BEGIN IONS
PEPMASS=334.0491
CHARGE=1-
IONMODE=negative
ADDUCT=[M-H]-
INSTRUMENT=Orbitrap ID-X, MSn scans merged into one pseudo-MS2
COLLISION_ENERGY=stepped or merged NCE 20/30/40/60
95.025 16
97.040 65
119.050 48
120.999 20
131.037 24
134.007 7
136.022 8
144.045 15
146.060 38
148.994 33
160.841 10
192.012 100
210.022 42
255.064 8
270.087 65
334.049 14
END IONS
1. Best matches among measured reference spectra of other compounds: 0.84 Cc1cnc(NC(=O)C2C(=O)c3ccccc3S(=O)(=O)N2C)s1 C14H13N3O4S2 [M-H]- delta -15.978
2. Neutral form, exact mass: 335.0576
3. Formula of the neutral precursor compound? C14H13N3O5S
4. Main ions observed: 270.087 C14H12N3O3-; 192.012 C9H6NO2S-; 97.040 C4H5N2O-
5. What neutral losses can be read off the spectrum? O2S (sulfur dioxide) to 270.087
6. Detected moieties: amide, sulfonamide, benzene ring
7. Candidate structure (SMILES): N(C(=O)C1=C(O)c2ccccc2S(=O)(=O)N1C)c1cc(C)on1
8. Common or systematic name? isoxicam
